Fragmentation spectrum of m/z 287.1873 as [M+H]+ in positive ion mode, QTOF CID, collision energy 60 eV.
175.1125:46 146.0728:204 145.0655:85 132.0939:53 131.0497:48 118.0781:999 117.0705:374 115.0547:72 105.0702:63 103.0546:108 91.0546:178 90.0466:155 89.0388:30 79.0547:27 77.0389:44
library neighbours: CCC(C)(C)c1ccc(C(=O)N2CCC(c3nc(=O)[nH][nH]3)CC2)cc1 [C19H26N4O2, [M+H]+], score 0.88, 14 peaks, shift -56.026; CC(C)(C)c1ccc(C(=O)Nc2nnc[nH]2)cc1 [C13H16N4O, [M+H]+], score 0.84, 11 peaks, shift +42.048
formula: C16H22N4O
precursor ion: C16H23N4O+
fragments: 145.0655 C10H9O+; 132.0939 C10H12+; 118.0781 C9H10+; 117.0705 C9H9+; 115.0547 C9H7+
smiles: CCn1cnnc1NC(=O)c1ccc(C(C)(C)CC)cc1
